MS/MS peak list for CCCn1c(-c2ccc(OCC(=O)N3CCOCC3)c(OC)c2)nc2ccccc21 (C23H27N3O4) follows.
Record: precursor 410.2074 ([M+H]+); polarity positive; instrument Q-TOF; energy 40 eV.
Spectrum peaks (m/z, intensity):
{"ms2": [[211.0867,3.1,"C13H11N2O+"],[236.1305,3.0,"C13H18NO3+"],[239.0818,14.9,"C14H11N2O2+"],[240.0895,13.8,"C14H12N2O2+"],[252.1262,11.3],[253.0978,4.4,"C15H13N2O2+"],[253.1327,11.1,"C16H17N2O+"],[265.1337,2.0,"C17H17N2O+"],[267.1132,3.1,"C16H15N2O2+"],[268.1195,2.5,"C16H16N2O2+"],[281.0918,3.2,"C16H13N2O3+"],[281.1292,100.0,"C17H17N2O2+"],[282.1355,59.6,"C17H18N2O2+"],[295.1440,8.0,"C18H19N2O2+"],[323.1394,7.5,"C19H19N2O3+"],[368.1611,11.8,"C20H22N3O4+"],[410.2087,66.1,"C23H28N3O4+"]]}
CCS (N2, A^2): 206.9
